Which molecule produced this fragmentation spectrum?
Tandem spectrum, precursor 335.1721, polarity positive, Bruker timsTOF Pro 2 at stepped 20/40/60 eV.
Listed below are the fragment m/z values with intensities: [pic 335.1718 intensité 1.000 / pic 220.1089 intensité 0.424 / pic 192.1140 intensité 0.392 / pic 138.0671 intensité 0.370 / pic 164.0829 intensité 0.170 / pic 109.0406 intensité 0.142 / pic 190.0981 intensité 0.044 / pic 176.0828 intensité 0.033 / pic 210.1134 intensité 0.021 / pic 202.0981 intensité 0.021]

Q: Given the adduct [M+H]+, what is the neutral mass? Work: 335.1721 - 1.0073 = 334.1648 Da.
Of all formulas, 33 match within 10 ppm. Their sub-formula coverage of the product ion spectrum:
C13H23FN4O5 -1.3 ppm, 100%
C16H22N4O4 +2.1 ppm, 100%
C14H27N2O5P -2.8 ppm, 100%
C14H19FN8O -5.3 ppm, 100%
Result: C16H22N4O4 (+2.1 ppm, RDBE 8). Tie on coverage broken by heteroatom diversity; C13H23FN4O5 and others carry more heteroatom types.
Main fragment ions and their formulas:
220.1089 C11H14N3O2+, loss of C5H9NO2
192.1140 C10H14N3O+, loss of C6H9NO3
190.0981 C10H12N3O+, loss of C6H11NO3
176.0828 C9H10N3O+, loss of C7H13NO3
164.0829 C8H10N3O+, loss of C8H13NO3
138.0671 C6H8N3O+, loss of C10H15NO3
109.0406 C5H5N2O+, loss of C11H18N2O3
Pieces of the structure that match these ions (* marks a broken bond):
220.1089 *C(=O)C1CCN(c2nccc(OC)n2)CC1
192.1140 *C1CCN(c2nccc(OC)n2)CC1
190.0981 *C1CCN(c2nccc(OC)n2)CC1
176.0828 *Oc1ccnc(N2CCC(*)CC2)n1
Here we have 1-[1-(4-methoxypyrimidin-2-yl)piperidine-4-carbonyl]pyrrolidine-3-carboxylic acid, C16H22N4O4, whose SMILES is COc1ccnc(N2CCC(C(=O)N3CCC(C(=O)O)C3)CC2)n1.
